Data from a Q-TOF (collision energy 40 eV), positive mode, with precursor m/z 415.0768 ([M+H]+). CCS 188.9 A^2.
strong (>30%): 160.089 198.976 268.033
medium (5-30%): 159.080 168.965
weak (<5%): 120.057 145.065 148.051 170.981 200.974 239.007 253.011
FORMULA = C19H19BrN4O2
SMILES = COc1ccc(Br)cc1C1CCCN1Cc1nc(-c2ccccn2)no1
NAME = 2-(5-{[2-(5-bromo-2-methoxyphenyl)pyrrolidin-1-yl]methyl}-1,2,4-oxadiazol-3-yl)pyridine
